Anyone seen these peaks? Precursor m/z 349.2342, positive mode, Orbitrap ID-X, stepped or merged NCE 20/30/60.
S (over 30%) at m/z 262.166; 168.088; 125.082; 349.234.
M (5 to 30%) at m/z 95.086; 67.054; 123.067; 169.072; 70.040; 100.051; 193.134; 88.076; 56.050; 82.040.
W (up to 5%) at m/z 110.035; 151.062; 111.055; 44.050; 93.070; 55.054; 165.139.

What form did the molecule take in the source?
[M+H]+
Give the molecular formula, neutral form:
C17H28N6O2
Structural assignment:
O=C(NCC1(N2CCOCC2)CCCCC1)N1CCn2cnnc2C1
